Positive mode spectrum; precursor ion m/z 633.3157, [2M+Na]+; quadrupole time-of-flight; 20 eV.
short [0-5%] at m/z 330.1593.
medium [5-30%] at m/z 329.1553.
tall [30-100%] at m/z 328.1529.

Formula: C17H23NO4
Fragments: 328.1529 C17H23NNaO4+
